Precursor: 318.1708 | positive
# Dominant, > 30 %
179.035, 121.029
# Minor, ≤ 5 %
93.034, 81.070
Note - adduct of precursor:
[M+H]+
Formulas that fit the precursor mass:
C19H19N5 (-1.6 ppm), C18H23NO4 (+2.6 ppm), C15H27NO4S (-8.1 ppm); 25 CHNOPSFCl formulas within 10 ppm
Molecular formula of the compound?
C18H23NO4
Groups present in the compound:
carboxylic acid; amide; benzene ring; piperidine
Q: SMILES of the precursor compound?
CC=CCC1CCCN(C(=O)c2ccc(OCC(=O)O)cc2)C1
MS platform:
Bruker timsTOF Pro 2
Collision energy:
40 eV
Collision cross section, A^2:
177.9
